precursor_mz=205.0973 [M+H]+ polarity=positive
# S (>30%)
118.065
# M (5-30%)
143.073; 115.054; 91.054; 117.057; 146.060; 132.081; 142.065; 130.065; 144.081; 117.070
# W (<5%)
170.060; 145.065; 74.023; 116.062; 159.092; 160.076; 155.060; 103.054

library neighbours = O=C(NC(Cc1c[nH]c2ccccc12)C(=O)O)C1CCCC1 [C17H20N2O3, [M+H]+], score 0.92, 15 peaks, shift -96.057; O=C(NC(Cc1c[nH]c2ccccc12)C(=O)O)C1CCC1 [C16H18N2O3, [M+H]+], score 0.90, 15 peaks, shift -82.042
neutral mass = 204.0899
formula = C11H12N2O2
class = Indolyl carboxylic acids and derivatives
name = tryptophan
smiles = c1[nH]c2ccccc2c1CC(N)C(=O)O
reported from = Atractylodes lancea, Solanum lycopersicum, Caenorhabditis elegans, among others
instrument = Orbitrap ID-X
collision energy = 60% (normalized)
